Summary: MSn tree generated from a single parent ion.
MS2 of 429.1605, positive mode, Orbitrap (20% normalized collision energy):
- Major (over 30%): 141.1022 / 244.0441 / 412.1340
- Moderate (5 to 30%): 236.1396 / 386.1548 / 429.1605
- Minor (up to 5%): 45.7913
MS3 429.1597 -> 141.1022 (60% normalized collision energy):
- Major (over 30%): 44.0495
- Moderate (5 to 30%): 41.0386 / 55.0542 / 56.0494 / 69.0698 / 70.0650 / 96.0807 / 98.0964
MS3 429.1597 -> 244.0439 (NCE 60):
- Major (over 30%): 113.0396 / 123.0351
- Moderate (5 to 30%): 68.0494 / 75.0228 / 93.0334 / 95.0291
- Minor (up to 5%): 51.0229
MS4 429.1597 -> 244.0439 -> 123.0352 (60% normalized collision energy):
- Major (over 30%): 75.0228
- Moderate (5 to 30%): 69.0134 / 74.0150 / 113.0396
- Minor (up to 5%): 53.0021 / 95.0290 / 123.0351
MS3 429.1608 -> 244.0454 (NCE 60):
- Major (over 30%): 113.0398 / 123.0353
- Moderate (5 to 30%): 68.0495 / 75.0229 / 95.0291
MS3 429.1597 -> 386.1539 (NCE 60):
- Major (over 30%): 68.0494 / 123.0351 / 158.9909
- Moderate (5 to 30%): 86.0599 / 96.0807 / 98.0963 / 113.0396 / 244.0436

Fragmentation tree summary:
C18H26FN4O5S+ -(C11H13FN2O4S)-> C7H13N2O+
C18H26FN4O5S+ -(C8H15N3O2)-> C10H11FNO3S+ -(C7H2FO)-> C3H9NO2S+
C18H26FN4O5S+ -(CHNO)-> C17H25FN3O4S+
1. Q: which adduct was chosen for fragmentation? [M+H]+
2. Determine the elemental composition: C18H25FN4O5S
3. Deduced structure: C(NC(=O)C1CC(O)CN1S(=O)(=O)c1ccc(F)cc1)C1CCCN(C(N)=O)C1
